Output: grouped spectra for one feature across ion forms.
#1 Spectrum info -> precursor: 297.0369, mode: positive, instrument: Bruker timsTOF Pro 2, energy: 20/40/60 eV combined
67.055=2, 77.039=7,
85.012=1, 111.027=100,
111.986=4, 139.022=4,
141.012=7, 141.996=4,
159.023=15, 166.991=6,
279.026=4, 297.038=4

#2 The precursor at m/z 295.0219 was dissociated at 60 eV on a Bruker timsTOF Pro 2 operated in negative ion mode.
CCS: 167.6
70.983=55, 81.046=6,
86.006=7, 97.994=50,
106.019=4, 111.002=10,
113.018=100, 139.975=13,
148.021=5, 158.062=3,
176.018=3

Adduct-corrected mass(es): 296.0296 from 297.0369 as [M+H]+; 296.0292 from 295.0219 as [M-H]-.
{"formula": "C12H12N2O3S2", "fragments": "from the [M-H]- precursor, 148.021 C8H6NS-; 113.018 C4H5N2S-; 111.002 C4H3N2S-; 86.006 C3H4NS-", "smiles": "CC(C(=O)NCc1nc(C(=O)O)cs1)c1cccs1"}
